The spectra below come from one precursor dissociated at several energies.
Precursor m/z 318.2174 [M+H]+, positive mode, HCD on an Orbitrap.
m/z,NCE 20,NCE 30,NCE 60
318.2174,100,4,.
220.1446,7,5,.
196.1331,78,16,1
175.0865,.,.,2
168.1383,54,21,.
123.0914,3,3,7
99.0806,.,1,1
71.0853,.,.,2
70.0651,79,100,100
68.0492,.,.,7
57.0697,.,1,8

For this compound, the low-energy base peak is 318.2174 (C18H28N3O2+) and the high-energy base peak is 70.0651 (C4H8N+).
- Provide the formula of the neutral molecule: C18H27N3O2
- What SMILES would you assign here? CCc1cccnc1NC(=O)C1CCCN1C(=O)CC(C)(C)C
- Structure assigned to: 1-(3,3-dimethylbutanoyl)-N-(3-ethylpyridin-2-yl)pyrrolidine-2-carboxamide
